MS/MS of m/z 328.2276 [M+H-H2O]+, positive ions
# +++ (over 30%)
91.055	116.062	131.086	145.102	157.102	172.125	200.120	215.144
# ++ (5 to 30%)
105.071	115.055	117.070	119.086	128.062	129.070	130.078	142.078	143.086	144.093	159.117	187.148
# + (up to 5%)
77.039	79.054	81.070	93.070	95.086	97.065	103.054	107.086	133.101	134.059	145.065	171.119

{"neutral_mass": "345.2304", "formula": "C21H31NO3", "precursor_ion": "C21H30NO2+", "fragments": "215.144 C15H19O+, 200.120 C14H16O+, 172.125 C13H16+, 157.102 C12H13+, 145.102 C11H13+, 143.086 C11H11+, 131.086 C10H11+, 116.062 C9H8+", "rdbe": "7", "groups": "amide; alcohol; benzene ring", "smiles": "CC1(C)CCC(C)(C)c2cc(C(=O)NCC3(O)CCOCC3)ccc21", "instrument": "Bruker timsTOF Pro 2", "collision_energy": "60 eV", "ccs": "188.9"}
